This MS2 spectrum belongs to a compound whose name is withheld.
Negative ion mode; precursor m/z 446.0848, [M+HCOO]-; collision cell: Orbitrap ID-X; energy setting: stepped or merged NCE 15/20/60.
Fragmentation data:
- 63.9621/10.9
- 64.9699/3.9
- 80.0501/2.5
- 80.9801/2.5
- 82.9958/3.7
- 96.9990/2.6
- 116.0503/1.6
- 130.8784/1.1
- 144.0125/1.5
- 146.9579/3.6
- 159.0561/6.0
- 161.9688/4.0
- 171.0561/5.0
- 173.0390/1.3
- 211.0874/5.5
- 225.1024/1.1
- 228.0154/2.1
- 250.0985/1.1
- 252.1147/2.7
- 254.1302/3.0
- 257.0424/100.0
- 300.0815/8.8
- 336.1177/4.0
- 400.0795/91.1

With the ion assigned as [M+HCOO]-, the free molecule has mass 446.0848 - 44.9982 = 401.0866.
Even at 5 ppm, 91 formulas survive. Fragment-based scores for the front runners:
C19H19N3O3S2 -0.5 ppm, 100%
C15H23F3NO2PS2 +1.5 ppm, 99%
C14H20ClN7OS2 +1.7 ppm, 98%
C19H19N3O3S2 explains the most fragment signal, so it is taken as the formula (-0.5 ppm, 12 rings plus double bonds).
Fragments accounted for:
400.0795 C19H18N3O3S2-, loss of formic acid from the adduct (CH2O2)
300.0815 C15H14N3O2S-, loss of C5H6O3S
257.0424 C10H13N2O2S2-, loss of C10H7NO3
211.0874 C13H11N2O-, loss of C7H9NO4S2
171.0561 C10H7N2O-, loss of C10H13NO4S2
161.9688 C4H4NO2S2-, loss of C16H16N2O3
159.0561 C9H7N2O-, loss of C11H13NO4S2
64.9699 HO2S-, loss of C20H19N3O3S
63.9621 O2S-, loss of C20H20N3O3S
The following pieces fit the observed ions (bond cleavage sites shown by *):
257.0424 *N1CC2CC1CC2NS(=O)(=O)c1cccs1
211.0874 *C1CC(*)N(C(=O)c2ccc3cc[nH]c3c2)C1
171.0561 *CN(*)C(=O)c1ccc2cc[nH]c2c1
161.9688 *NS(=O)(=O)c1cccs1
Final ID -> O=C(c1ccc2cc[nH]c2c1)N1CC2CC1CC2NS(=O)(=O)c1cccs1 | C19H19N3O3S2
Spatial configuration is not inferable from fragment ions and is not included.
